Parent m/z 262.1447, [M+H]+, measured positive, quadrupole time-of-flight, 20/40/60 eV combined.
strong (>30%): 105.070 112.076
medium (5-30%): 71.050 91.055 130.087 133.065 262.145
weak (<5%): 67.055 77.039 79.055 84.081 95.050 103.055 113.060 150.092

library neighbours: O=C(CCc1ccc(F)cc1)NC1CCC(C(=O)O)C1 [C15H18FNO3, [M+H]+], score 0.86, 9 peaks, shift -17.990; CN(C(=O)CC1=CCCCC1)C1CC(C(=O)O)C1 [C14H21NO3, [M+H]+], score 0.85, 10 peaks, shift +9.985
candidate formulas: C15H19NO3 (+3.6 ppm), C13H21F2NS (+4.4 ppm), C13H16FN5 (-5.9 ppm), C10H20ClN5O (+6.8 ppm), C12H23NO3S (-9.3 ppm); 10 CHNOPSFCl formulas within 10 ppm
formula: C15H19NO3
precursor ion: C15H20NO3+
diagnostic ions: 91.055 = benzyl/tropylium, 77.039 = phenyl
smiles: O=C(O)CC1CC(NC(=O)CCc2ccccc2)C1
